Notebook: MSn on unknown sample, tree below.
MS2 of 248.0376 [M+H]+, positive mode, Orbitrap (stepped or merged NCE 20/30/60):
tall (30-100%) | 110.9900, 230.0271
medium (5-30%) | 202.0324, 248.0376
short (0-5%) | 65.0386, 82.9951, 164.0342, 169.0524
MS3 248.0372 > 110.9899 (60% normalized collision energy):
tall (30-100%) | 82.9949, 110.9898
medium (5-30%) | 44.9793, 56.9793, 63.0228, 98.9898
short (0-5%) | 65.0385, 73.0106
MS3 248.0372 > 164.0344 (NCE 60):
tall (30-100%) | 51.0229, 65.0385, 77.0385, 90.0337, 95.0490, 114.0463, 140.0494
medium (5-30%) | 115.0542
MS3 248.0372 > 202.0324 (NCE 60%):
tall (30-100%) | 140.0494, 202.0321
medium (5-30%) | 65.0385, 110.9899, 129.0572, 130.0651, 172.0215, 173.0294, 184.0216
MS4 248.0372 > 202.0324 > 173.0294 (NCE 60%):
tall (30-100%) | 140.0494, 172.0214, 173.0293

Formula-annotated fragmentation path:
C12H10NO3S+ -(C7H7NO2)-> C5H3OS+
C12H10NO3S+ -(C4H4S)-> C8H6NO3+
C12H10NO3S+ -(CH2O2)-> C11H8NOS+ -(CHO)-> C10H7NS+
Q: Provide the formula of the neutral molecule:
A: C12H9NO3S
Q: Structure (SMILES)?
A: O=C(O)c1cccc(NC(=O)c2cccs2)c1
